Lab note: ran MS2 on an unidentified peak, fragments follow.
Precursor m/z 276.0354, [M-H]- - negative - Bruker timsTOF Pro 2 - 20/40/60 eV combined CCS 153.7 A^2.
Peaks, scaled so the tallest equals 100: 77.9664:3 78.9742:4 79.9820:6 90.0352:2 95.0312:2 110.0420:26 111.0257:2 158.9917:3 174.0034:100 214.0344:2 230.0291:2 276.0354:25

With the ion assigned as [M-H]-, the free molecule has mass 276.0354 + 1.0073 = 277.0427.
Candidates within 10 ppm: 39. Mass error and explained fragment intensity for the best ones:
C9H10F2N3O3P -0.4 ppm, 100%
C10H10ClF2N3O2 -1.0 ppm, 100%
C10H12FNO5S +2.4 ppm, 100%
C8H9F2N5O2S -6.6 ppm, 100%
Equal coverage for C10H12FNO5S and C9H10F2N3O3P in the MS/MS; the formula we report is C10H12FNO5S (+2.4 ppm, RDBE 5).
Peak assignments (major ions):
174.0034 C6H5FNO2S-, loss of C4H6O3
79.9820 H2NO2S-, loss of C10H9FO3
78.9742 HNO2S-, loss of C10H10FO3
Annotated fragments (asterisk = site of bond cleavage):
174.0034 *NS(=O)(=O)c1ccc(F)cc1
79.9820 *NS(*)(=O)=O
78.9742 *NS(*)(=O)=O
Structure: CC(O)(CNS(=O)(=O)c1ccc(F)cc1)C(=O)O (C10H12FNO5S).
